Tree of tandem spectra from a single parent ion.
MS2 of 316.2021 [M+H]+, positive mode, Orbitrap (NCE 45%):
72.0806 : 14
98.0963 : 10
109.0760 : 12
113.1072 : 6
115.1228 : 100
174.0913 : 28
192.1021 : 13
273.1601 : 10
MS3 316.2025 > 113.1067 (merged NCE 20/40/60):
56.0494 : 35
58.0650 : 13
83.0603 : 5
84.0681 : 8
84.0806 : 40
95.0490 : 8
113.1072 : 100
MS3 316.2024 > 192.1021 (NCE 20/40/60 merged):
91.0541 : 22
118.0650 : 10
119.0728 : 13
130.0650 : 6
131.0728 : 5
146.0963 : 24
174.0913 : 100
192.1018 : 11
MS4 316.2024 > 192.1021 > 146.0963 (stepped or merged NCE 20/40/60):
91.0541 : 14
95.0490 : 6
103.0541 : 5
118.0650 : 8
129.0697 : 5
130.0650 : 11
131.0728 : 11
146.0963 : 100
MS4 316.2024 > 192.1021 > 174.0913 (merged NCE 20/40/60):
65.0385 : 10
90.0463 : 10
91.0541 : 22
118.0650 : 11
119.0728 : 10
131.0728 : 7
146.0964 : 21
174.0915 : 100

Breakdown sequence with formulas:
C18H26N3O2+ -(C12H13NO2)-> C6H13N2+
{"formula": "C18H25N3O2", "smiles": "CCN1CCN(C(=O)Cc2cccc(N3CCCC3=O)c2)CC1"}
